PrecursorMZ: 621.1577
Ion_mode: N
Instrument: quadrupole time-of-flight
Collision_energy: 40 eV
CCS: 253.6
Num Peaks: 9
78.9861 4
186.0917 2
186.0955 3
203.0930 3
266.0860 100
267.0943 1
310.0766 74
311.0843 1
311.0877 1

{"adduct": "[2M-H]-", "formula": "C14H17NO5S", "smiles": "CCC1(C(=O)Nc2cc(C(=O)O)cc(S(C)(=O)=O)c2)CC1", "name": "3-(1-ethylcyclopropaneamido)-5-methanesulfonylbenzoic acid"}
